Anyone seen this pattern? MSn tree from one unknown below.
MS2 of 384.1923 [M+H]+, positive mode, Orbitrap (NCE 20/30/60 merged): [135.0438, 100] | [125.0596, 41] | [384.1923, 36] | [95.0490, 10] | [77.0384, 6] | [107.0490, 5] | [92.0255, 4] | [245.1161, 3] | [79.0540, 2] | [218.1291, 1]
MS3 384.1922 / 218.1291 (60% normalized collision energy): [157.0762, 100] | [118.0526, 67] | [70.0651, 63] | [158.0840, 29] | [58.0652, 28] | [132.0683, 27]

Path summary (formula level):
C21H26N3O4+, minus C9H10O3 gives C12H16N3O+
Formula	C21H25N3O4
Smiles	COC(=O)c1ccc(N2CCN(C)CC2)c(NC(=O)c2cccc(OC)c2)c1
